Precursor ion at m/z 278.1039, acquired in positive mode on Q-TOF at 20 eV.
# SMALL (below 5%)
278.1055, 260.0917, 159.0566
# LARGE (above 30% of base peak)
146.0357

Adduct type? [M+H]+
Formula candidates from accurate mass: C15H11N5O (+1.0 ppm), C12H12FN5O2 (-3.2 ppm), C10H11F4N5 (+5.6 ppm), C7H15F4N5S (-6.5 ppm), C12H17F2NO2S (+6.6 ppm); 25 CHNOPSFCl formulas within 10 ppm
Formula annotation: C15H11N5O
Give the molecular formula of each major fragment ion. 159.0566 C9H7N2O+; 146.0357 C7H4N3O+
How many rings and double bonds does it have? 13
In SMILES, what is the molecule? O=C(Nc1cccc2[nH]ccc12)c1cnn2cccnc12
Molecule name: N-(1H-indol-4-yl)pyrazolo[1,5-a]pyrimidine-3-carboxamide
